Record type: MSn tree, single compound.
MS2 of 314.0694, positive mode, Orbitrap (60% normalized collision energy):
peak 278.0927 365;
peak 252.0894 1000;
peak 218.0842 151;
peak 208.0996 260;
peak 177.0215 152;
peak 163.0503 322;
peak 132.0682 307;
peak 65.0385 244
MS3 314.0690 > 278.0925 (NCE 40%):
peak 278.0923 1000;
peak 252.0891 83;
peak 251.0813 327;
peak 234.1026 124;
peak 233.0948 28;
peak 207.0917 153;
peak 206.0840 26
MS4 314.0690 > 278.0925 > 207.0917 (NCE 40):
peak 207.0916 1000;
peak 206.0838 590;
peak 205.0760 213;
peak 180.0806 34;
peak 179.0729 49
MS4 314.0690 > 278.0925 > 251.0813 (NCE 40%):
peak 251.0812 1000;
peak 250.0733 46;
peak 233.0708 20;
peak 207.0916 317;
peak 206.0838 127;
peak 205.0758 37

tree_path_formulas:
C16H13ClN3O2+ -(ClH)-> C16H12N3O2+ -(CHN)-> C15H11N2O2+
The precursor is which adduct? [M+H]+. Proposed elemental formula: C16H12ClN3O2. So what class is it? Organoheterocyclic compounds > Azoles > Pyrazoles. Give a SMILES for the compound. Nc1c(-c2ccc(Cl)cc2)cnn1-c1ccc(C(=O)O)cc1. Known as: 4-[5-amino-4-(4-chlorophenyl)-1H-pyrazol-1-yl]benzoic acid.
